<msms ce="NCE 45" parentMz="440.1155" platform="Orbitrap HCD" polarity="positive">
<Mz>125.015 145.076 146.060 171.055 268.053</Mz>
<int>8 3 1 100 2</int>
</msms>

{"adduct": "[M+H]+", "formula": "C26H18ClN3O2", "smiles": "O=C(Nc1ccc2ncccc2c1)C(=O)c1cn(Cc2ccc(Cl)cc2)c2ccccc12", "name": "Entasobulin"}
